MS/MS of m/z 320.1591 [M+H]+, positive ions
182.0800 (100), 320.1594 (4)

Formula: C14H20F3N3O2
Precursor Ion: C14H21F3N3O2+
Rdbe: 5
Smiles: OC1(C(F)(F)F)CCCN(Cc2nc(C3CCCC3)no2)C1
Instrument: Bruker timsTOF Pro 2
Collision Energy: 20 eV
Ccs: 172.7
